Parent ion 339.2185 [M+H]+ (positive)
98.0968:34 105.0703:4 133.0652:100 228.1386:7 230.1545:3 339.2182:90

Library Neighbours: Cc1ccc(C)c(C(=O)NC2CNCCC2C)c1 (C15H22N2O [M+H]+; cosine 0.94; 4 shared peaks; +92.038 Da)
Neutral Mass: 338.2107
Formula: C20H26N4O
Fragments: 228.1386 C15H18NO+, 133.0652 C9H9O+, 98.0968 C6H12N+
Rdbe: 10
Name: N-(azepan-4-yl)-2,5-dimethyl-N-[(pyrimidin-5-yl)methyl]benzamide
Smiles: Cc1ccc(C)c(C(=O)N(Cc2cncnc2)C2CCCNCC2)c1
Instrument: Bruker timsTOF Pro 2
Collision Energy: 20 eV
Ccs: 185.7
